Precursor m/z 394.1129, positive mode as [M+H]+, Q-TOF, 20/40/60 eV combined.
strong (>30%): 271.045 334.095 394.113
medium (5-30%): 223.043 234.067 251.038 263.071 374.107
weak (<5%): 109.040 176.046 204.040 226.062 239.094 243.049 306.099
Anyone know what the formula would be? C17H14F3N5O3. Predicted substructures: amide, phenol, methoxy, benzene ring, pyrazole, trifluoromethyl. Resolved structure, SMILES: COc1ccc(-n2ncc(C(=O)Nc3cc(C)ccc3O)c2C(F)(F)F)nn1.
